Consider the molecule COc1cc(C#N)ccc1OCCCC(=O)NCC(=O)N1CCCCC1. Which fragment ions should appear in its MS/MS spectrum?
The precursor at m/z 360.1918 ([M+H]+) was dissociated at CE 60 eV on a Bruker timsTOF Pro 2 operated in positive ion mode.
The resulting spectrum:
84.0812 (7, C5H10N+), 86.0969 (100, C5H12N+), 98.0608 (3, C5H8NO+), 98.0971 (8, C6H12N+), 135.0329 (3, C7H5NO2+), 143.1183 (6, C7H15N2O+), 147.0325 (5, C8H5NO2+), 150.0553 (3, C8H8NO2+)
CCS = 182.9
